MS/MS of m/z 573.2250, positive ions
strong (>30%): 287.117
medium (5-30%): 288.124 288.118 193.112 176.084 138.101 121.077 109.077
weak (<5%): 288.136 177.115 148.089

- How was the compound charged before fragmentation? [2M+H]+
- Monoisotopic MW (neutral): 286.1100
- What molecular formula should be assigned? C11H18N4O3S
- Annotate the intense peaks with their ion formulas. 287.117 C11H19N4O3S+, 121.077 C7H9N2+, 109.077 C6H9N2+
- Functional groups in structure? amide; sulfonamide; pyrrolidine; pyrazole
- Can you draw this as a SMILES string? CCS(=O)(=O)NCC(=O)N1CCCC1c1ccn[nH]1
- Instrument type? Bruker timsTOF Pro 2
- Energy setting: 40 eV
- Collision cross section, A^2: 216.4
